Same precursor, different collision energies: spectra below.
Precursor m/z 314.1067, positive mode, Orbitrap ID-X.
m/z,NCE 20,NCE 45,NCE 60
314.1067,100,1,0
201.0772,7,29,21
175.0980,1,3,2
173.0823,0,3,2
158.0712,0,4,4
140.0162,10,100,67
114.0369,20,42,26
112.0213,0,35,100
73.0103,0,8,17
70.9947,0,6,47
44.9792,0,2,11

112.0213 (C5H6NS+) becomes the base peak at high energy, while 314.1067 (C15H16N5OS+) holds that role at low energy.
What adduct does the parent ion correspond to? [M+H]+
Label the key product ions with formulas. 201.0772 C10H9N4O+, 140.0162 C6H6NOS+, 114.0369 C5H8NS+, 112.0213 C5H6NS+
Determine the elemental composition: C15H15N5OS
In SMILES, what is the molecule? Cc1nc(-c2cccc(NC(=O)c3sc(C)nc3C)c2)n[nH]1
